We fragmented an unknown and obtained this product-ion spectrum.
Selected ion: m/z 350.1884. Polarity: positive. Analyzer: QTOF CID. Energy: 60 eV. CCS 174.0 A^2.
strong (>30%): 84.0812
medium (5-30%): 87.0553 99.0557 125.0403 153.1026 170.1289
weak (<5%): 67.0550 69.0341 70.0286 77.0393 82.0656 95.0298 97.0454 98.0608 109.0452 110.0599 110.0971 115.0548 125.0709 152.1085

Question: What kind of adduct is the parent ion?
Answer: [M+H]+
Question: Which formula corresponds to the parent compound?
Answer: C18H24FN3O3
Question: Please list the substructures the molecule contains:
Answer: amide, urea, benzene ring, piperidine, aryl fluoride
Question: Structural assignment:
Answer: O=C(CCCOc1ccc(F)cc1)N1CCCC(N2CCNC2=O)C1
